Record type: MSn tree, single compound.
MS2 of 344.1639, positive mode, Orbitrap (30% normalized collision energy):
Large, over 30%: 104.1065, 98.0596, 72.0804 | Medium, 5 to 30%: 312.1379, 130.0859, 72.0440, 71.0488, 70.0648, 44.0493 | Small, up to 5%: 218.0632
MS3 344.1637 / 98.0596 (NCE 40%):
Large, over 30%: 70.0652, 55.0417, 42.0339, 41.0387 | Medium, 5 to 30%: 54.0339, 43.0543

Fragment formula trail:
C15H26N3O4S+, minus C10H18N2O3S gives C5H8NO+
{"adduct": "[M+H]+", "formula": "C15H25N3O4S", "smiles": "c1(NC(=O)N(C)CCCOC)ccc(S(=O)(=O)N(C)C)c(C)c1"}
